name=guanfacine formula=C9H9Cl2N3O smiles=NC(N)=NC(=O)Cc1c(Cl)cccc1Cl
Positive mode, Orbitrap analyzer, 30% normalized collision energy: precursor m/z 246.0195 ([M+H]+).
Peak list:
#1 43.029/42
#2 60.056/1000
#3 158.976/200
#4 203.998/38
